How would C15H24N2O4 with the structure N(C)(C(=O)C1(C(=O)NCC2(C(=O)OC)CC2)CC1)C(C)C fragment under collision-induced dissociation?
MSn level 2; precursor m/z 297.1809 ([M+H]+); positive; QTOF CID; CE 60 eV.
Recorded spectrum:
LARGE, over 30% | 66.0352, 94.0295
MEDIUM, 5 to 30% | 69.0350, 81.0344, 95.0135, 97.0285, 124.0398, 126.0557
CCS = 171.5
